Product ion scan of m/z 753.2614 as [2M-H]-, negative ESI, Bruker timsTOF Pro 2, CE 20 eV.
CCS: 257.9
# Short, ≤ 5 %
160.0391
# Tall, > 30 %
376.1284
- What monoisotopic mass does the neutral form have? 377.1351
- Anyone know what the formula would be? C19H18F3N3O2
